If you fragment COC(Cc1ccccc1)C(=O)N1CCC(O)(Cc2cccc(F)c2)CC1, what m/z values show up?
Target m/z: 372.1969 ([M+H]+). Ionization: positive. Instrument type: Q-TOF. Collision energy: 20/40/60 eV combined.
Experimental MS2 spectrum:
m/z (Th)	Relative	label
77.0398	208
103.0549	524
105.0687	240	C8H9+
109.0468	194	C7H6F+
115.0556	96
131.0503	126
135.0807	999	C9H11O+
146.0524	103	C10H7F+
149.0781	152	C10H10F+
161.0769	194	C11H10F+
175.0920	343	C12H12F+
218.0978	218	C13H13FNO+
236.1113	107	C13H15FNO2+
354.1866	708	C22H25FNO2+
372.1987	667	C22H27FNO3+
CCS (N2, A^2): 268.6
